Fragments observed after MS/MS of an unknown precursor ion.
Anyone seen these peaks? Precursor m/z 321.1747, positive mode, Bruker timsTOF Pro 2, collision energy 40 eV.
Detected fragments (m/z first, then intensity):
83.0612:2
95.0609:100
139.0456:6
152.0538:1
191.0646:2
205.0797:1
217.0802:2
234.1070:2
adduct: [M+H]+
fragments: 139.0456 C7H9NS+; 95.0609 C5H7N2+
formula: C16H24N4OS
smiles: Cc1ccc(C(CNCc2nccn2C)N2CCOCC2)s1
